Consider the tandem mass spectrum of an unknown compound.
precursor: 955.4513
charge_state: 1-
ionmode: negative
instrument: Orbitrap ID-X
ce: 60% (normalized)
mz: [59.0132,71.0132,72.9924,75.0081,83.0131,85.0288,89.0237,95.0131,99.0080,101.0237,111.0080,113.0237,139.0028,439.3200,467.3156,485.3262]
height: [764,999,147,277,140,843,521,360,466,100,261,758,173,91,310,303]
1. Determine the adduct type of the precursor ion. [M-H]-
2. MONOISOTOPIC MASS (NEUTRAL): 956.4617
3. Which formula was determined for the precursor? C47H71O20-
4. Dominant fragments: 85.0288 C4H5O2-; 71.0132 C3H3O2-; 59.0132 C2H3O2-
5. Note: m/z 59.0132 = C2H3O2-
6. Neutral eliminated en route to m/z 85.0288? C43H66O18
7. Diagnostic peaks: 113.0237 = hexuronic-acid or hexose ring fragment; 59.0132 = acetate or sugar cross-ring ion
8. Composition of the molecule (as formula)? C47H72O20
9. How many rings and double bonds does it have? 12
10. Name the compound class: Lipids and lipid-like molecules / Steroids and steroid derivatives
11. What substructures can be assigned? carboxylic acid; ester; aldehyde; alcohol; glycoside
12. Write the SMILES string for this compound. C1OC(OC2C(O)C(OC3C(O)CC4(C)C(CCC5(C)C4CC=C4C6CC(C)(C)CCC6(C(=O)OC6OC(CO)C(O)C(O)C6O)CCC45C)C3(C)C=O)OC(C(=O)O)C2O)C(O)C(O)C1O
13. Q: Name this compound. Celosin H
